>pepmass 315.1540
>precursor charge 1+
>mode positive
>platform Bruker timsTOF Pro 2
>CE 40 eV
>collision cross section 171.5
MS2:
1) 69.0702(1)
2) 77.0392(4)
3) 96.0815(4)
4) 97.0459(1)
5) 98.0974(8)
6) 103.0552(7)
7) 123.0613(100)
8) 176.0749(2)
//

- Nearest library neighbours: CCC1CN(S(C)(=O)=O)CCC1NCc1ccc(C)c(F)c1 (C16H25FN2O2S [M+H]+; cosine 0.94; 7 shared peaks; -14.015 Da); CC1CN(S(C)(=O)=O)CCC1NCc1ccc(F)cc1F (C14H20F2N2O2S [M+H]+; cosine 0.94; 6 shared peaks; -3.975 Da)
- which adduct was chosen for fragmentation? [M+H]+
- Neutral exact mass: 314.1464
- State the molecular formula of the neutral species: C15H23FN2O2S
- Assign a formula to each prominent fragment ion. 123.0613 C8H8F+, 98.0974 C6H12N+, 96.0815 C6H10N+
- In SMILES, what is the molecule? Cc1ccc(CNC2CCN(S(C)(=O)=O)CC2C)cc1F
